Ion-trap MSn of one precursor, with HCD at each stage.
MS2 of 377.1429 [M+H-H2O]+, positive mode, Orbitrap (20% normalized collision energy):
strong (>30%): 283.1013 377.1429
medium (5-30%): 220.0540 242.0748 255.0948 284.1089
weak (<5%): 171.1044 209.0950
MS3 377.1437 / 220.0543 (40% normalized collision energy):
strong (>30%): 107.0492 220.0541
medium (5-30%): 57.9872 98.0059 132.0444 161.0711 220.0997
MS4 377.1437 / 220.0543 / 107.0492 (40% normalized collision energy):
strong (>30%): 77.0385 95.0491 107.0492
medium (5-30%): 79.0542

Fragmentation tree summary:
C21H21N4OS+, minus C11H11N gives C10H10N3OS+, minus C3H3N3S gives C7H7O+
Question: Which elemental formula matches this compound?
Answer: C21H22N4O2S
Question: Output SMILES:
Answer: Nn1c(COc2ccccc2)nnc1SCC(=O)c1ccc2c(c1)CCCC2
